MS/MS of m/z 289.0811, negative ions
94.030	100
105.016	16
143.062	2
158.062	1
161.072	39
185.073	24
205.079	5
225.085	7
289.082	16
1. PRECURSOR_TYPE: [M-H]-
2. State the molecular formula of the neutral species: C12H13F3N2O3
3. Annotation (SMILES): O=C(O)c1cccnc1N1CCOC(CC(F)(F)F)C1
4. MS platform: Bruker timsTOF Pro 2
5. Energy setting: 20 eV
6. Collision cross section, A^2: 159.5
